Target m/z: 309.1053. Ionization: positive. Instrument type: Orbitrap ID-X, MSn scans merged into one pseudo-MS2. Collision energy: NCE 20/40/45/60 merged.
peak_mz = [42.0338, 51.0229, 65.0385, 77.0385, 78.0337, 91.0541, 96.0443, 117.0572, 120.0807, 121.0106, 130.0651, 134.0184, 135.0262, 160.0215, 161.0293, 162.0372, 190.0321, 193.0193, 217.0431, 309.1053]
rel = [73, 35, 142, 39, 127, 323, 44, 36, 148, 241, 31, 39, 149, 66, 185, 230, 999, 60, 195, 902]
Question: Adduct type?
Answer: [M+H]+
Question: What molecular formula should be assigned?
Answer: C18H16N2OS
Question: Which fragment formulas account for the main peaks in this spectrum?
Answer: 217.0431 C11H9N2OS+; 190.0321 C10H8NOS+; 162.0372 C9H8NS+; 161.0293 C9H7NS+; 120.0807 C8H10N+; 91.0541 C7H7+; 78.0337 C5H4N+; 42.0338 C2H4N+
Question: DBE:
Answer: 12
Question: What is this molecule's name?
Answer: N-BENZYL-N-METHYL-6-(THIOPHEN-2-YL)PYRIDINE-3-CARBOXAMIDE
Question: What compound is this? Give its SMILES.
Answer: c1(C(=O)N(C)Cc2ccccc2)ccc(-c2cccs2)nc1
